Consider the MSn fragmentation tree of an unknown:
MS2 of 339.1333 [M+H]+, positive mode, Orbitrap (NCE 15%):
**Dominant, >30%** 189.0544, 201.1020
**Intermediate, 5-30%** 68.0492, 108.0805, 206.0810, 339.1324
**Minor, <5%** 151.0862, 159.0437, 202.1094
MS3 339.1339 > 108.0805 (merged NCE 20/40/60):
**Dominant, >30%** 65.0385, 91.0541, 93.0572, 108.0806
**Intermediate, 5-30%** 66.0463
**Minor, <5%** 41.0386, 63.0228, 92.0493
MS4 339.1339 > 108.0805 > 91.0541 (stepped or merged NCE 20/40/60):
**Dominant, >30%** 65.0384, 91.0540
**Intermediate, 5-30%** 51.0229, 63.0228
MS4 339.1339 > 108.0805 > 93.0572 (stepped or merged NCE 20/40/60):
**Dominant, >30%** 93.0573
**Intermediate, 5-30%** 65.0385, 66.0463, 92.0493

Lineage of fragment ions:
C19H19N2O4+ -(C12H9NO4)-> C7H10N+ -(H3N)-> C7H7+
C19H19N2O4+ -(C12H9NO4)-> C7H10N+ -(CH3)-> C6H7N+
{"formula": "C19H18N2O4", "smiles": "Cc1ccccc1NC(=O)NCC#CCOc1ccc2c(c1)OCO2"}
